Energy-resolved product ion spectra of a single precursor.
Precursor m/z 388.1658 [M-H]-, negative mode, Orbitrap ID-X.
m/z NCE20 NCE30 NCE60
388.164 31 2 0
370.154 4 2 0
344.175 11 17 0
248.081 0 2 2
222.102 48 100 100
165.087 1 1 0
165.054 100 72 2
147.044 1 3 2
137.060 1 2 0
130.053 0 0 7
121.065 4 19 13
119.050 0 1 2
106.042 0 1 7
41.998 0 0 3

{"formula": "C23H23N3O3", "smiles": "CC1=CCC(C(=O)O)C(C(=O)Nc2ccc(-c3cn4cccc(C)c4n3)cc2)C1"}
